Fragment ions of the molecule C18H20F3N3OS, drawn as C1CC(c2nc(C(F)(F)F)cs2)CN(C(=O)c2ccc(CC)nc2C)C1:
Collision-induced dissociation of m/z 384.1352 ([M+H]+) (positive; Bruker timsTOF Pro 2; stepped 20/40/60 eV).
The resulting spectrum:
384.1367: 100 C18H21F3N3OS+
148.0767: 62 C9H10NO+
120.0818: 32
150.0920: 5 C9H12NO+
93.0709: 5
91.0554: 3
77.0397: 2
105.0582: 2
